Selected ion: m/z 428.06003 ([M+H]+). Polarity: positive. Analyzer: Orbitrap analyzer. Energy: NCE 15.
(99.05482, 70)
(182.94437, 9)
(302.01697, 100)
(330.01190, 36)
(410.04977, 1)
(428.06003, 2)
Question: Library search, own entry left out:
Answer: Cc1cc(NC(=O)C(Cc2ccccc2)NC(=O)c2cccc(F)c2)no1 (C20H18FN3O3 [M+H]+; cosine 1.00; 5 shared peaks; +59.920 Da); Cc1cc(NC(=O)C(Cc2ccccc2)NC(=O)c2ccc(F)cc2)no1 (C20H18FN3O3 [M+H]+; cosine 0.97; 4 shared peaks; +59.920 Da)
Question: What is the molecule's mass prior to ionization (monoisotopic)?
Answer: 427.0532
Question: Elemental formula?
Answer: C20H18BrN3O3
Question: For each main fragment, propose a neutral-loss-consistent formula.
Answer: 330.01190 C16H13BrNO2+; 302.01697 C15H13BrNO+; 99.05482 C4H7N2O+
Question: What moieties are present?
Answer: amide, benzene ring, aryl bromide
Question: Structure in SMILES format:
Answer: c1c(NC(=O)C(Cc2ccccc2)NC(=O)c2cccc(Br)c2)noc1C
